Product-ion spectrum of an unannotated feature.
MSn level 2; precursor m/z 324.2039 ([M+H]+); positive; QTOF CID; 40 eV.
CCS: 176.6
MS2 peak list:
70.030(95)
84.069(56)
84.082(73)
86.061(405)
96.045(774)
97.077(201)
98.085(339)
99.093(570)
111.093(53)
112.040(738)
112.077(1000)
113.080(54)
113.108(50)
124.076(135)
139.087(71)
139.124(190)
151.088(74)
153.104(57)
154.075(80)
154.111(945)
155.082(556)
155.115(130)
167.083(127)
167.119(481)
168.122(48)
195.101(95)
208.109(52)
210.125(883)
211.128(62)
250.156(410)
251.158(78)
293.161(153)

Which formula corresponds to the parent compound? C15H25N5O3. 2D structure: CNC(=O)NC(=O)CCCN1CCN(Cc2cc(C)no2)CC1.
